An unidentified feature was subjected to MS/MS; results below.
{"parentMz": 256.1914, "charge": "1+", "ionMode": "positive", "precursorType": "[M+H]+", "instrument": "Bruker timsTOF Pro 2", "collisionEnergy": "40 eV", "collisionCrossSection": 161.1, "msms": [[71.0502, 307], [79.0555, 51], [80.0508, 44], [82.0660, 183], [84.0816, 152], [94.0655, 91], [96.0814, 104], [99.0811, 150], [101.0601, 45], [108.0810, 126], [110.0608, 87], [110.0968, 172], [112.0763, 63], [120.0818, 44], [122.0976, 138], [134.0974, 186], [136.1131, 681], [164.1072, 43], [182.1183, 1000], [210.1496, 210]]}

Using [M+H]+, the arithmetic 256.1914 - 1.0073 gives 255.1841 Da for M.
Q: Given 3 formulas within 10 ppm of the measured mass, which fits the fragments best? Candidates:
C14H25NO3 +2.7 ppm, 93%
C12H22FN5 -7.1 ppm, 54%
C7H22FN7O2 +8.7 ppm, 61%
C14H25NO3 is favoured by the fragmentation data (+2.7 ppm; RDBE 3).
Key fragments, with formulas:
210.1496 C12H20NO2+, loss of ethanol (C2H6O)
182.1183 C10H16NO2+, loss of C4H10O
136.1131 C9H14N+, loss of C5H12O3
134.0974 C9H12N+, loss of C5H14O3
71.0502 C4H7O+, loss of C10H19NO2
Final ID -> CCOC(=O)C1CCCN(C2CC(OCC)C2)C1 | C14H25NO3
